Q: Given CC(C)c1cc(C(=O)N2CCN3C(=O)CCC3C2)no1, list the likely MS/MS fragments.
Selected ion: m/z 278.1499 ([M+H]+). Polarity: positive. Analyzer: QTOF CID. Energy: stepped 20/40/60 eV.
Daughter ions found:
(96.082,2) (98.061,3)
(113.072,2) (124.077,4)
(125.072,28) (138.056,35)
(139.088,9) (167.082,100)
(278.151,58)
Ion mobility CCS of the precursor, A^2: 169.6
